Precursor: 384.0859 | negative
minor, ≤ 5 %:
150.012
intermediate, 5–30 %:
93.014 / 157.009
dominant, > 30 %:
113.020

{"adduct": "[M-H]-", "candidate_formulas": "C18H15F4NO4 (-1.4 ppm), C18H19Cl2F2N3 (+2.0 ppm), C19H16F5NS (+2.1 ppm), C11H21ClN5O6P (+3.6 ppm), C10H22F2NO10P (-4.6 ppm); 79 CHNOPSFCl formulas within 5 ppm", "formula": "C18H15F4NO4", "smiles": "O=C(NCCOCCOC(=O)c1ccc(F)c(F)c1)c1ccc(F)c(F)c1", "instrument": "Orbitrap ID-X", "collision_energy": "60% (normalized)"}
